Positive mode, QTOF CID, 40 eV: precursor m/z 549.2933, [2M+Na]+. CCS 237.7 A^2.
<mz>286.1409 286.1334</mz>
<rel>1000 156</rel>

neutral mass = 263.1521
formula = C15H21NO3
fragments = 286.1409 C15H21NNaO3+
